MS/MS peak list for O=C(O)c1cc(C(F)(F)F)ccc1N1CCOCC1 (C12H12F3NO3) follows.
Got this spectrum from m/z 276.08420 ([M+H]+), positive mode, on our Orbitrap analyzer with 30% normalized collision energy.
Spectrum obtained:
212.06794 100
258.07332 91
276.08408 42
228.06295 29
214.04723 11
240.06292 10
73.02820 9
200.06790 7
